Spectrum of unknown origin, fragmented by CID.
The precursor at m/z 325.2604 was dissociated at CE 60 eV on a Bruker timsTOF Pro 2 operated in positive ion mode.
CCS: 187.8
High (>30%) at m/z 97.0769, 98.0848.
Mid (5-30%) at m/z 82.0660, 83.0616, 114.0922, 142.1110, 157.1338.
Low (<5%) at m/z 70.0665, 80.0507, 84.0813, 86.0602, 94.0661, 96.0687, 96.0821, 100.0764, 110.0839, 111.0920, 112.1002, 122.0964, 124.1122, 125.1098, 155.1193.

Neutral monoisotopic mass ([M+H]+): 325.2604 - 1.0073 = 324.2531 Da
Of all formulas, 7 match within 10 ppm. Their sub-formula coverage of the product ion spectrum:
C10H32N10S -0.3 ppm, 52%
C17H32N4O2 +1.8 ppm, 99%
C10H29FN10O +6.6 ppm, 68%
C12H30F2N8 -9.3 ppm, 54%
Note: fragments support C17H32N4O2 best. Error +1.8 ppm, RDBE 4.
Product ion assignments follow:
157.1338 C8H17N2O+, loss of C9H16N2O
142.1110 C7H14N2O+, loss of C10H19N2O
114.0922 C6H12NO+, loss of C11H21N3O
98.0848 C5H10N2+, loss of C12H23N2O2
97.0769 C5H9N2+, loss of C12H24N2O2
83.0616 C4H7N2+, loss of C13H26N2O2
82.0660 C5H8N+, loss of C12H25N3O2
Output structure COCCN1CCN(CC(=O)NC2CCN(C3CC3)CC2)CC1, formula C17H32N4O2.
